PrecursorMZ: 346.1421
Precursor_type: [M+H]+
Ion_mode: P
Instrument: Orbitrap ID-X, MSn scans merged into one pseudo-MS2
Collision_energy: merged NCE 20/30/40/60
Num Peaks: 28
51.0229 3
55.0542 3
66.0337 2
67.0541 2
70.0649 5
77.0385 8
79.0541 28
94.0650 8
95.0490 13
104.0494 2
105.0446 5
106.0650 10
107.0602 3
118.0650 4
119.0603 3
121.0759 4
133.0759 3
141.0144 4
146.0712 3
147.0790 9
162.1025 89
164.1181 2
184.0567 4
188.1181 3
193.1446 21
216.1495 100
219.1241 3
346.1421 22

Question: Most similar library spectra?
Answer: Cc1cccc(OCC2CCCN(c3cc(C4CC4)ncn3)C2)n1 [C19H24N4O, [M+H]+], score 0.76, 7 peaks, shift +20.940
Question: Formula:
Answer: C17H20ClN5O
Question: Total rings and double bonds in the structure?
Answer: 10
Question: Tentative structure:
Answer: Clc1cnc(OC2CCN(c3ncnc4c3CCCC4)CC2)nc1
Question: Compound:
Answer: 4-{4-[(5-chloropyrimidin-2-yl)oxy]piperidin-1-yl}-5,6,7,8-tetrahydroquinazoline
